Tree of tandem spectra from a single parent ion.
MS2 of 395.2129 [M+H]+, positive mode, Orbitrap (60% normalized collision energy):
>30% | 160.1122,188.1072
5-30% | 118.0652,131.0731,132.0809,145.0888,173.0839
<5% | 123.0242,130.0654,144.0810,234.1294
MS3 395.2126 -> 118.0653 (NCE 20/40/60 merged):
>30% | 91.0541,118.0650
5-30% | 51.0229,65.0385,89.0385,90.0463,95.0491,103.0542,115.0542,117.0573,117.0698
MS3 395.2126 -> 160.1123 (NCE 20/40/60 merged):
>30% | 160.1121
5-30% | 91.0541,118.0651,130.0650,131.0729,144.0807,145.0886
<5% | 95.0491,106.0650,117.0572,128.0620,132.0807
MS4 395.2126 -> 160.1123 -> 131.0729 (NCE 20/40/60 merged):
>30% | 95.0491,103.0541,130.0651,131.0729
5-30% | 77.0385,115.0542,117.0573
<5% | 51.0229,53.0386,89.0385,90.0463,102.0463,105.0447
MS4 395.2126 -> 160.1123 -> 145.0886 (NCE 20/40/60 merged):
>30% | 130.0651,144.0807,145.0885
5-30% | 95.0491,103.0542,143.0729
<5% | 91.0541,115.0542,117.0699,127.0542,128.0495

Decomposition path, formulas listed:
C24H28FN2O2+ -(C16H20FNO2)-> C8H8N+
C24H28FN2O2+ -(C13H14FNO2)-> C11H14N+ -(C2H5)-> C9H9N+
C24H28FN2O2+ -(C13H14FNO2)-> C11H14N+ -(CH3)-> C10H11N+
Anyone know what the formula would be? C24H27FN2O2. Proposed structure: CC1(C)C(=O)N(CCN2CCC(C(=O)c3ccc(F)cc3)CC2)c2ccccc21.
